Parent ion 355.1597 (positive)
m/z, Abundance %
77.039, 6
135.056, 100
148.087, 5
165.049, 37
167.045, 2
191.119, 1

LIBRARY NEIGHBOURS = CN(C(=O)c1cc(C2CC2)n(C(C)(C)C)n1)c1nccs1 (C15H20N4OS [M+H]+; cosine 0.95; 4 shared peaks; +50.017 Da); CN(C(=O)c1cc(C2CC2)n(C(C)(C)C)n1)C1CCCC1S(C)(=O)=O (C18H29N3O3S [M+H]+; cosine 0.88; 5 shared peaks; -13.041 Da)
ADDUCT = [M+H]+
CANDIDATE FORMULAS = C10H22F4N4O5 (-0.6 ppm), C17H27N2O2PS (-1.9 ppm), C19H22N4OS (+2.8 ppm); 67 CHNOPSFCl formulas within 10 ppm
FORMULA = C19H22N4OS
PRECURSOR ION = C19H23N4OS+
DIAGNOSTIC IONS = 77.039 = phenyl
GROUPS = amide; benzene ring; pyrazole; thiazole
SMILES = N(C)(C(=O)c1cc(C2CC2)n(C(C)(C)C)n1)c1nc2ccccc2s1
INSTRUMENT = Bruker timsTOF Pro 2
COLLISION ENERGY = 40 eV
CCS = 187.6
